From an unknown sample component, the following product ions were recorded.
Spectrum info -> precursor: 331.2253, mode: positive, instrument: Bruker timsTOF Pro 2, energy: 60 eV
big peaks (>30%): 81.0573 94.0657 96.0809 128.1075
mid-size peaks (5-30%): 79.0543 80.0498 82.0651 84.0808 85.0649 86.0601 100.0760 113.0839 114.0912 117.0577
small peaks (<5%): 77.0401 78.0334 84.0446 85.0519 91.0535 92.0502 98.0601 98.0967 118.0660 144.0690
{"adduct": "[M+H]+", "formula": "C17H26N6O", "smiles": "COC1CC(CN(C)Cc2cn(Cc3cccnc3)nn2)N(C)C1"}
